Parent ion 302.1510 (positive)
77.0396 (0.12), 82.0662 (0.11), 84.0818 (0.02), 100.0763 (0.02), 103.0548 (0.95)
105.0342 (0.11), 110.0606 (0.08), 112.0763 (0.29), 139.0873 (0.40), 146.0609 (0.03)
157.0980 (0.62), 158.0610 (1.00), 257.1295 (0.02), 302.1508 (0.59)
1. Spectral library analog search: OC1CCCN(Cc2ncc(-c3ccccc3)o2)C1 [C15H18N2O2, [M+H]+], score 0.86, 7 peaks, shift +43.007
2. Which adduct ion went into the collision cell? [M+H]+
3. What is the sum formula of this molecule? C16H19N3O3
4. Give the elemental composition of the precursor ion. C16H20N3O3+
5. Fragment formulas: 158.0610 C10H8NO+; 157.0980 C7H13N2O2+; 139.0873 C7H11N2O+
6. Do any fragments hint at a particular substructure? 77.0396 = phenyl
7. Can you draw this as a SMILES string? NC(=O)C1(O)CCCN(Cc2ncc(-c3ccccc3)o2)C1
8. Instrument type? Bruker timsTOF Pro 2
9. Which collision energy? 20/40/60 eV combined
